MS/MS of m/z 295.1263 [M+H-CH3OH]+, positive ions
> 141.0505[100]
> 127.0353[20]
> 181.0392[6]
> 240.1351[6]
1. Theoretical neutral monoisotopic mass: 326.1442
2. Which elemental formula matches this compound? C16H20F2N2O3
3. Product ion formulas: 141.0505 C8H7F2+; 127.0353 C7H5F2+
4. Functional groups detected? amide; methoxy; carbamate; benzene ring; piperidine; aryl fluoride
5. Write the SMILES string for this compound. COC(=O)N1CCC(NC(=O)CCc2cccc(F)c2F)CC1
6. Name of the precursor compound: methyl 4-[3-(2,3-difluorophenyl)propanamido]piperidine-1-carboxylate
7. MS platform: Bruker timsTOF Pro 2
8. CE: 40 eV
9. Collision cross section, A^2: 157.3
